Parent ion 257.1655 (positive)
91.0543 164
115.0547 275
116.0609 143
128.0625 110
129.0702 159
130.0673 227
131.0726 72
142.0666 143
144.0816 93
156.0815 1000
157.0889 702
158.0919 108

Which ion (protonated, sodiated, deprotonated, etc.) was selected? [M+H]+
Candidate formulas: C13H21FN2O2 (-1.9 ppm), C16H20N2O (+2.6 ppm), C6H18F2N8O (+4.1 ppm), C6H21FN8S (-4.6 ppm), C11H20F4N2 (+7.7 ppm); 10 CHNOPSFCl formulas within 10 ppm
Elemental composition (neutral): C16H20N2O
Which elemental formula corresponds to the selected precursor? C16H21N2O+
Identify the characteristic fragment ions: 130.0673 = indolylmethyl (quinolinium)
Enter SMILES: Cc1cccc2c(CCNC(=O)C3CC3)cn(C)c12
Which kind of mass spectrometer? Bruker timsTOF Pro 2
Collision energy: 60 eV
Collision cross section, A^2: 156.1
